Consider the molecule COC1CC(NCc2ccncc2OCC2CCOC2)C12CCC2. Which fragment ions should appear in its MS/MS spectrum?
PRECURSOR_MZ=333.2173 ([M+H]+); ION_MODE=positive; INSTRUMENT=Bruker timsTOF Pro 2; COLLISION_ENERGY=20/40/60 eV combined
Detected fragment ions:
<pre>
(77.040, 16) [C6H5+]
(91.055, 14) [C7H7+]
(93.070, 11) [C7H9+]
(94.067, 3) [C6H8N+]
(95.086, 2) [C7H11+]
(108.045, 3) [C6H6NO+]
(122.061, 3) [C7H8NO+]
(124.076, 3) [C7H10NO+]
(125.097, 3) [C8H13O+]
(148.076, 11) [C9H10NO+]
(192.103, 5) [C11H14NO2+]
(209.129, 7) [C11H17N2O2+]
(301.192, 4) [C18H25N2O2+]
(333.218, 100) [C19H29N2O3+]
</pre>
